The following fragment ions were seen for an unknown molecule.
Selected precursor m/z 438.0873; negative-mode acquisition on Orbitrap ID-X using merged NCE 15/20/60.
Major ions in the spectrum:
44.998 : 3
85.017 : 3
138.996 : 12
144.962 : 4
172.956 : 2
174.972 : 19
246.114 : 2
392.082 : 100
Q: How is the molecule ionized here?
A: [M+HCOO]-
Q: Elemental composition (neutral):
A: C20H21Cl2NO3
Q: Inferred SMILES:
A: c1(Cl)cc(Cl)cc(C(O)C(=O)NCC2(c3ccccc3)CCOCC2)c1
